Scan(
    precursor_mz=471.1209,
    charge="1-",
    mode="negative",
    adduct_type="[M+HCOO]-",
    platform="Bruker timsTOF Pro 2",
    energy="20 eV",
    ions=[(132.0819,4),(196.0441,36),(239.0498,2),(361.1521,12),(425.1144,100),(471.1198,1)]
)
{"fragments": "425.1144 C20H20F3N2O3S-; 361.1521 C20H20F3N2O-; 196.0441 C9H10NO2S-", "neutral_losses": "CH2O2 (formic acid from the adduct) to 425.1144", "formula": "C20H21F3N2O3S", "groups": "sulfone; urea; benzene ring; trifluoromethyl", "smiles": "CC(Cc1ccc(C(F)(F)F)cc1)NC(=O)N1CCS(=O)(=O)c2ccccc2C1"}
